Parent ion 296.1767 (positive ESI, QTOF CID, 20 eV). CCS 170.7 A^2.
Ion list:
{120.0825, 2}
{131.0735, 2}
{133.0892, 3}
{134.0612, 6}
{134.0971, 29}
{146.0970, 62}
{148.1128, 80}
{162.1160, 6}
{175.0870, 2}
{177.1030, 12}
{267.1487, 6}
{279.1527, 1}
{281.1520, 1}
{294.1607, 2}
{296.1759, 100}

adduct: [M+H]+
neutral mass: 295.1685
precursor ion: C18H22N3O+
fragments: 148.1128 C10H14N+; 146.0970 C10H12N+; 134.0971 C9H12N+
formula: C18H21N3O
rdbe: 10
groups: amide, tertiary amine, aniline nitrogen, benzene ring
smiles: CN1CCN(Cc2cccc(C(N)=O)c2)Cc2ccccc21
